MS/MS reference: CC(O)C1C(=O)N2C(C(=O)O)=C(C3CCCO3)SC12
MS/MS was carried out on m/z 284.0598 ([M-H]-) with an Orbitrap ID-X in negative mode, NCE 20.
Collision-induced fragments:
84.975[100.0] <C3HOS->|92.050[15.0]|102.985[14.4] <C3H3O2S->|103.022[9.9] <C4H7OS->|110.061[40.0] <C6H8NO->|196.043[91.5] <C9H10NO2S->
